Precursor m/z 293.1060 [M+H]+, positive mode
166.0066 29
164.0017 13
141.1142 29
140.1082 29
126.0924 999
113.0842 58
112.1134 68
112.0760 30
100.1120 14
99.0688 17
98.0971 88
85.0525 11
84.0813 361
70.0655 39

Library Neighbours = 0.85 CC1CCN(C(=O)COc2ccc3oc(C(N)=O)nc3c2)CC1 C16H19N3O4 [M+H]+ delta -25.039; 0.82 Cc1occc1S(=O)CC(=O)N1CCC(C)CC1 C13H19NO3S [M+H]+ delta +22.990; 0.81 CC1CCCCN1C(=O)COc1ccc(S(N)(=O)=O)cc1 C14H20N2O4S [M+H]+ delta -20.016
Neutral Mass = 292.0979
Formula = C15H17ClN2O2
Fragments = 126.0924 C7H12NO+, 113.0842 C6H11NO+, 112.1134 C7H14N+, 98.0971 C6H12N+, 84.0813 C5H10N+, 70.0655 C4H8N+
Smiles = CC1CCCN(C(=O)COc2ccc(C#N)c(Cl)c2)C1
Instrument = Bruker timsTOF Pro 2
Collision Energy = 40 eV
